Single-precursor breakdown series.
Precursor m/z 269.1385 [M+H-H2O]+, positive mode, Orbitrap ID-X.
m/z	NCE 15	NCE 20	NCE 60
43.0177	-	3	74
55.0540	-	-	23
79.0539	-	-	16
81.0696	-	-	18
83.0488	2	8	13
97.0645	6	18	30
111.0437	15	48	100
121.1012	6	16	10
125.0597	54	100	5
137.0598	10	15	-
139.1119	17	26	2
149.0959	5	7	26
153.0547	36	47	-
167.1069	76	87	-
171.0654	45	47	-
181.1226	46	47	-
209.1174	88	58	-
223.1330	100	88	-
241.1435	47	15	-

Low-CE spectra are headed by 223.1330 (C13H19O3+); high-CE spectra are headed by 111.0437 (C6H7O2+).
Question: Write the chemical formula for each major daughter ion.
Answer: 241.1435 C13H21O4+; 223.1330 C13H19O3+; 209.1174 C12H17O3+; 181.1226 C11H17O2+; 171.0654 C8H11O4+; 167.1069 C10H15O2+; 153.0547 C8H9O3+; 149.0959 C10H13O+
Question: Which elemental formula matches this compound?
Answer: C14H22O6
Question: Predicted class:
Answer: Lipids and lipid-like molecules > Fatty Acyls > Fatty alcohols
Question: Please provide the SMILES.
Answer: CCC(C)(C(=O)CC1C(=O)OC(C)(O)C1C)C(=O)OC
Question: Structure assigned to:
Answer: methyl 2-ethyl-4-[(3R,4R,5S)-5-hydroxy-4,5-dimethyl-2-oxooxolan-3-yl]-2-methyl-3-oxobutanoate
Question: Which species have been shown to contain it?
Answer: Curvularia spicifera
